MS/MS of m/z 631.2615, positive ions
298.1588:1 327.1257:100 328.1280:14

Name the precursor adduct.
[2M+Na]+
Mass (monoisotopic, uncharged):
304.1358
Chemical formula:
C15H20N4OS
MS2 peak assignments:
327.1257 C15H20N4NaOS+
Number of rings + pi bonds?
8
MS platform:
Bruker timsTOF Pro 2
Energy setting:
20 eV
Collision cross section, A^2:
245.8
